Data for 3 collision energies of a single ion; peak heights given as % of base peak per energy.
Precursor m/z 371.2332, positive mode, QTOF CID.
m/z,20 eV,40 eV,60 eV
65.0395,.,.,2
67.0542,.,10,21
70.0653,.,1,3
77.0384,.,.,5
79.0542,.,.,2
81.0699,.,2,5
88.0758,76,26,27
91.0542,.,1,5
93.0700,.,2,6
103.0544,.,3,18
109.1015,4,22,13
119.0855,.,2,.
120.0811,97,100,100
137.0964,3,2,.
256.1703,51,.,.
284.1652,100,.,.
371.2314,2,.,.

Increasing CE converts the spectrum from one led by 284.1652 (C18H22NO2+) to one led by 120.0811 (C8H10N+).
adduct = [M+H]+
formula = C22H30N2O3
smiles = O=C(NC(Cc1ccccc1)C(=O)N1CCOCC1)C1CCC2CC2CC1
